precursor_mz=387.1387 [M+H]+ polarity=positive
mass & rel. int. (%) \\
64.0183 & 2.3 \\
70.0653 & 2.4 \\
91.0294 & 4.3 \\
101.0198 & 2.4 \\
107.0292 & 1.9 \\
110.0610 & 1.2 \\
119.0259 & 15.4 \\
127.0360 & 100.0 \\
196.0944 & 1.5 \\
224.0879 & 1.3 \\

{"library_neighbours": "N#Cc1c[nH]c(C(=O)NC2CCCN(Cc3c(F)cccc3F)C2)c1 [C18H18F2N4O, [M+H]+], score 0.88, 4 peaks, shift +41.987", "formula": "C18H16F2N6O2", "name": "N-{1-[(2,4-difluorophenyl)methyl]-2-oxopiperidin-3-yl}-1H-[1,2,3]triazolo[4,5-b]pyridine-5-carboxamide", "smiles": "O=C(NC1CCCN(Cc2ccc(F)cc2F)C1=O)c1ccc2[nH]nnc2n1", "instrument": "Bruker timsTOF Pro 2", "collision_energy": "60 eV", "ccs": "191.7"}
